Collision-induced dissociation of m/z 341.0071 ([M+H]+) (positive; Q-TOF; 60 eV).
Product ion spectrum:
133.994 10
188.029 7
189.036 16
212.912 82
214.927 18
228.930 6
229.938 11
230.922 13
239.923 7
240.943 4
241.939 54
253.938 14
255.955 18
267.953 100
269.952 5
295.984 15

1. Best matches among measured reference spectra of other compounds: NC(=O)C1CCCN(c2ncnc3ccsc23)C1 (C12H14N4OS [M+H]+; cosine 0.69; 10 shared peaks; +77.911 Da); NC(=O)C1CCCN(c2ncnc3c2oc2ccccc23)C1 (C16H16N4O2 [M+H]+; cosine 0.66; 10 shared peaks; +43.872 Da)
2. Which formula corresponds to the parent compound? C12H13BrN4OS
3. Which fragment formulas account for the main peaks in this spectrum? 267.953 C9H7BrN3S+, 255.955 C8H7BrN3S+, 241.939 C7H5BrN3S+, 214.927 C6H4BrN2S+, 212.912 C6H2BrN2S+
4. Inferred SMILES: NC(=O)C1CCCN(c2ncc3scc(Br)c3n2)C1
5. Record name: 1-{7-bromothieno[3,2-d]pyrimidin-2-yl}piperidine-3-carboxamide
